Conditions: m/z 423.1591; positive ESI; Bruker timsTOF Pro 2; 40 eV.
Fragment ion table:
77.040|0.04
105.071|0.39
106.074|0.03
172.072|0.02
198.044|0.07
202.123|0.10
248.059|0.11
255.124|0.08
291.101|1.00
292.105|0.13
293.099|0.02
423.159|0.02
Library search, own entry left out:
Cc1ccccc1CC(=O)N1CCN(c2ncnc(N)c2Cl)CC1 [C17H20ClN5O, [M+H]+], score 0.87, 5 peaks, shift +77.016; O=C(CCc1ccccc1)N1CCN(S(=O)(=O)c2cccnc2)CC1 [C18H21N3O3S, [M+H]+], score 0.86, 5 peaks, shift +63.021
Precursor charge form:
[M+H]+
MolecularFormula:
C23H23ClN4O2
Precursor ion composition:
C23H24ClN4O2+
Which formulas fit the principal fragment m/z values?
291.101 C14H16ClN4O+, 248.059 C12H11ClN3O+, 105.071 C8H9+
What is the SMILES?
Cc1ccccc1CC(=O)N1CCN(c2cnn(-c3ccccc3)c(=O)c2Cl)CC1
